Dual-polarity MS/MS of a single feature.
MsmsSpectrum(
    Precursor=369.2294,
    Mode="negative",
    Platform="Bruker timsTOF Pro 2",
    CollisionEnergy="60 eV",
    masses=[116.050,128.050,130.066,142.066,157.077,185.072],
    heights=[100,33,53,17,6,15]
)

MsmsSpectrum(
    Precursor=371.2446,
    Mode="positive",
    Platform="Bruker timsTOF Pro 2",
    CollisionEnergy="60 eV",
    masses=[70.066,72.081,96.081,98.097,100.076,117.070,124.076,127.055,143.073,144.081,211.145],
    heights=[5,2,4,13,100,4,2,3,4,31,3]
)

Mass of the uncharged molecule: 370.2367 from 369.2294 as [M-H]-, 370.2373 from 371.2446 as [M+H]+.
Based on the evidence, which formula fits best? C21H30N4O2. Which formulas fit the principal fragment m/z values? from the [M+H]+ precursor, 144.081 C10H10N+, 143.073 C10H9N+, 100.076 C5H10NO+, 98.097 C6H12N+, 70.066 C4H8N+. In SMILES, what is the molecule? O=C(NCCc1c[nH]c2ccccc12)N1CCCC(CN2CCOCC2)C1.
